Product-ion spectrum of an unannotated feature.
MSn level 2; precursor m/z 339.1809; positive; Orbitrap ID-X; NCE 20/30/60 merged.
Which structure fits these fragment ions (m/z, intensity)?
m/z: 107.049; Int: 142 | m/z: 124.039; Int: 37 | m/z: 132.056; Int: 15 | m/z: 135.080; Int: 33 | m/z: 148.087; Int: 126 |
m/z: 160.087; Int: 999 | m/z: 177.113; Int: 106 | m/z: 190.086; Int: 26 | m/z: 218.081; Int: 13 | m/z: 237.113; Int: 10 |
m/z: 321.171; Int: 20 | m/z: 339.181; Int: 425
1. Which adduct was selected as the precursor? [M+H]+
2. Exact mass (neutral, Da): 338.1743
3. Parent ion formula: C19H23N4O2+
4. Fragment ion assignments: 177.113 C9H13N4+; 160.087 C9H10N3+; 148.087 C8H10N3+; 135.080 C9H11O+; 107.049 C7H7O+
5. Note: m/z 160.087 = C9H10N3+
6. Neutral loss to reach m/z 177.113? C10H10O2
7. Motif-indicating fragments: 107.049 = hydroxybenzyl
8. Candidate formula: C19H22N4O2
9. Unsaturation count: 11
10. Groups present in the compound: amide; benzene ring; pyridine; imidazole
11. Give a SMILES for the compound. CCOc1ccc(CC(=O)NCCc2nc3cccnc3n2C)cc1
12. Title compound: 2-(4-ETHOXYPHENYL)-N-(2-{3-METHYL-3H-IMIDAZO[4,5-B]PYRIDIN-2-YL}ETHYL)ACETAMIDE
